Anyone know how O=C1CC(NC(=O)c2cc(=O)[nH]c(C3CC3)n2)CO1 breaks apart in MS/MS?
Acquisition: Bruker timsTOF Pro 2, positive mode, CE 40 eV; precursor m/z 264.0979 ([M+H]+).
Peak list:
68.013 <3> 68.050 <78> 81.045 <5> 85.028 <100> 109.039 <24> 135.056 <78> 137.035 <14> 162.065 <5> 163.050 <13> 176.082 <16> 180.078 <8> 204.077 <8>
